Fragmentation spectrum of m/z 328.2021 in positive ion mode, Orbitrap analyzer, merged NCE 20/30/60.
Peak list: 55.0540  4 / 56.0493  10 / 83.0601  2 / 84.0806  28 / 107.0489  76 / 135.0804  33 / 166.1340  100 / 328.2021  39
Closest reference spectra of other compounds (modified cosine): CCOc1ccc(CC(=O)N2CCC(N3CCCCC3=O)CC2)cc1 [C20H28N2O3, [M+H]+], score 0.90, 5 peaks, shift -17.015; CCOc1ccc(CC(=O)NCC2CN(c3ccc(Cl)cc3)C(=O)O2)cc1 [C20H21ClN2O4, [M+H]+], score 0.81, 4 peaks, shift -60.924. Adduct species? [M+H]+. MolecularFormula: C19H25N3O2. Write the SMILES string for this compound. CCOc1ccc(CC(=O)N2CCC(c3ccnn3C)CC2)cc1.
